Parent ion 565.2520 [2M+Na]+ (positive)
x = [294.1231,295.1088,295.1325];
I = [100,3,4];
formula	C15H17N3O2
instrument	Bruker timsTOF Pro 2
collision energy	20 eV
ccs	224.4
